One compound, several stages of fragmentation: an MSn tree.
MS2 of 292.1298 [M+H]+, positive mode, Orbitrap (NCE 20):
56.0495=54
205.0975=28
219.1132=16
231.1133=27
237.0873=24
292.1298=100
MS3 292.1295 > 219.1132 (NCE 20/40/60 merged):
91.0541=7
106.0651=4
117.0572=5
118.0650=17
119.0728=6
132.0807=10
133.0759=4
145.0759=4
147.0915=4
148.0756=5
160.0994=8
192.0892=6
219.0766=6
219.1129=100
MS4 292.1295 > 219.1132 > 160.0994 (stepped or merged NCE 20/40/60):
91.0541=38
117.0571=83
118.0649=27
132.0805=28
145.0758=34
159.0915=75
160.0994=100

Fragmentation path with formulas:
C14H18N3O4+ -(C2H3NO2)-> C12H15N2O2+ -(C2H3O2)-> C10H12N2+
Formula: C14H17N3O4
Smiles: NCC1CN(c2ccc(N3CCOCC3=O)cc2)C(=O)O1
